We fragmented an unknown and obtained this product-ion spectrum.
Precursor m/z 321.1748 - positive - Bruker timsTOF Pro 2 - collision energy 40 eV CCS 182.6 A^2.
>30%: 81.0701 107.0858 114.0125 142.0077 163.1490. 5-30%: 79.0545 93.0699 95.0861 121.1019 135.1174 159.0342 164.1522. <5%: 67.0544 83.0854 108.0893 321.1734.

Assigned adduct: [M+H]+. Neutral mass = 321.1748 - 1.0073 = 320.1675 Da.
Within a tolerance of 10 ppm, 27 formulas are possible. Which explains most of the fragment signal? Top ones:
C16H24N4OS +1.4 ppm, 95%
C13H25FN4O2S -2.2 ppm, 95%
C13H22F2N4O3 +4.8 ppm, 95%
Tie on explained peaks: C16H24N4OS vs C13H22F2N4O3. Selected C16H24N4OS at +1.4 ppm, RDBE 7.
Formulas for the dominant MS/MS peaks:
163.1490 C12H19+, loss of C4H6N4OS
142.0077 C4H4N3OS+, loss of C12H21N
121.1019 C9H13+, loss of C7H12N4OS
114.0125 C3H4N3S+, loss of C13H21NO
107.0858 C8H11+, loss of C8H14N4OS
93.0699 C7H9+, loss of C9H16N4OS
81.0701 C6H9+, loss of C10H16N4OS
Best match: CC(NC(=O)CSc1nnc[nH]1)C12CC3CC(CC(C3)C1)C2 [C16H24N4OS]
